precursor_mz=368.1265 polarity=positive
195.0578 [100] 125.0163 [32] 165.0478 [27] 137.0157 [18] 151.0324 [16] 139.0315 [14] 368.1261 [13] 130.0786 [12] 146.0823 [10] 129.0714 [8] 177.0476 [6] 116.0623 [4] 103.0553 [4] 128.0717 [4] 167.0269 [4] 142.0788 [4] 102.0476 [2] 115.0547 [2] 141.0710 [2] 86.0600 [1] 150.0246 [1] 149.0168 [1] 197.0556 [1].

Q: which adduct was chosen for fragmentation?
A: [M+H]+
Q: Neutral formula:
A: C18H22ClNO5
Q: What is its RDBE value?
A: 8
Q: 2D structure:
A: O=C(O)CC1CN(C(=O)C2(c3ccc(Cl)cc3)CCOCC2)CCO1
Q: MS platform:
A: Bruker timsTOF Pro 2
Q: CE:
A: 20/40/60 eV combined
Q: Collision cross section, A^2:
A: 181.7
